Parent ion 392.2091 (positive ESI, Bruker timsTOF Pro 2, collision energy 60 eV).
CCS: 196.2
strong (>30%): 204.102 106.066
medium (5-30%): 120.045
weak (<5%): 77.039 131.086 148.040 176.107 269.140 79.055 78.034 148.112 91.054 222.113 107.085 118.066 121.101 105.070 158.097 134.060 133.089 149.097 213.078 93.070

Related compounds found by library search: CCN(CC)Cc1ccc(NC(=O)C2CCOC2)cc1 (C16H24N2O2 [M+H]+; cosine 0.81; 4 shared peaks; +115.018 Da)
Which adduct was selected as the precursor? [M+H]+
Mass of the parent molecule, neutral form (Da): 391.2008
Give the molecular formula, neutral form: C22H25N5O2
Assign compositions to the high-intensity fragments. 204.102 C12H14NO2+, 176.107 C11H14NO+, 148.040 C8H6NO2+, 120.045 C7H6NO+, 106.066 C7H8N+, 77.039 C6H5+
Putative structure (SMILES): CC1(C)CCc2[nH]c(=O)c(C(=O)Nc3ccn(CCc4ccncc4)n3)cc2C1
Name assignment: 6,6-dimethyl-2-oxo-N-{1-[2-(pyridin-4-yl)ethyl]-1H-pyrazol-3-yl}-1,2,5,6,7,8-hexahydroquinoline-3-carboxamide
